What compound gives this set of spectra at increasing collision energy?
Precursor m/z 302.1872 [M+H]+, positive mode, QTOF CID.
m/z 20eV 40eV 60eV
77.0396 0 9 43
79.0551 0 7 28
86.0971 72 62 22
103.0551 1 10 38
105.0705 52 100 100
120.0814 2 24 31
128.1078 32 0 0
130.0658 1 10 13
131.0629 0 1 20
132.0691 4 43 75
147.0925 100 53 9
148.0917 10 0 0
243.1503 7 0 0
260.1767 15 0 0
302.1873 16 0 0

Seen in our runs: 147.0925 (C9H11N2+) tops the low-energy scan, 105.0705 (C8H9+) tops the high-energy scan.
{"fragments": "260.1767 C15H22N3O+; 147.0925 C9H11N2+; 132.0691 C8H8N2+; 131.0629 C8H7N2+; 128.1078 C7H14NO+; 105.0705 C8H9+; 103.0551 C8H7+; 86.0971 C5H12N+", "formula": "C17H23N3O2", "name": "N-[(1S)-3-methyl-1-{3-[(2-methylphenyl)methyl]-1,2,4-oxadiazol-5-yl}butyl]acetamide", "smiles": "CC(=O)NC(CC(C)C)c1nc(Cc2ccccc2C)no1"}
